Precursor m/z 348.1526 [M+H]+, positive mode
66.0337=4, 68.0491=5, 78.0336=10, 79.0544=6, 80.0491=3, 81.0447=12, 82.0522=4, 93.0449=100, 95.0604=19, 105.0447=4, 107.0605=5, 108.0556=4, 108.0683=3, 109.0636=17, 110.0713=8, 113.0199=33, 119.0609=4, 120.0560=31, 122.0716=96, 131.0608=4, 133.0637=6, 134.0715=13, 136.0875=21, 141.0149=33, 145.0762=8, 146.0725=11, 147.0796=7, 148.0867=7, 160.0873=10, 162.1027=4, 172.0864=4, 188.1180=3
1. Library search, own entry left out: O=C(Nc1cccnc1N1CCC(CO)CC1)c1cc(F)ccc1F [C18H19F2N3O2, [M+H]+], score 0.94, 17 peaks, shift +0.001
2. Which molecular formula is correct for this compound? C18H19F2N3O2
3. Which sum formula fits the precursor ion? C18H20F2N3O2+
4. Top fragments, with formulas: 141.0149 C7H3F2O+; 122.0716 C6H8N3+; 120.0560 C6H6N3+; 113.0199 C6H3F2+; 93.0449 C5H5N2+
5. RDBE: 10
6. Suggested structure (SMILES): c1c(F)cc(F)cc1C(=O)Nc1cccnc1N1CCC(CO)CC1
7. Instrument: Bruker timsTOF Pro 2
8. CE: 60 eV
9. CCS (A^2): 184.4
